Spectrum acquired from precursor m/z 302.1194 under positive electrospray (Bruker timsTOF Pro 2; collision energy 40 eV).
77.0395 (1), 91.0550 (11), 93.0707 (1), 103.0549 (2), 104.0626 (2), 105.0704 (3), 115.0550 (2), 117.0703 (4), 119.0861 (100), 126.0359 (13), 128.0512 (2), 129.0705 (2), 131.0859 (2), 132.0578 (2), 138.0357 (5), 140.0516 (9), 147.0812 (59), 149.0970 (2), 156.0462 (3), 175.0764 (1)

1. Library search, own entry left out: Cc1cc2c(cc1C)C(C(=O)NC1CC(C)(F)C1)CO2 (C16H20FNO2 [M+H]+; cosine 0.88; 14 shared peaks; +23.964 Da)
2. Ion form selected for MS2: [M+H]+
3. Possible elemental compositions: C17H16FNO3 (+2.3 ppm), C10H24NO5PS (+2.8 ppm), C9H23N3O4S2 (-2.9 ppm), C10H19N7S2 (-7.3 ppm); 39 CHNOPSFCl formulas within 10 ppm
4. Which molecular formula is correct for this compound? C17H16FNO3
5. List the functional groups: amide; phenol; benzene ring; aryl fluoride
6. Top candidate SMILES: Cc1cc2c(cc1C)C(C(=O)Nc1ccc(O)cc1F)CO2
7. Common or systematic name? N-(2-fluoro-4-hydroxyphenyl)-5,6-dimethyl-2,3-dihydro-1-benzofuran-3-carboxamide
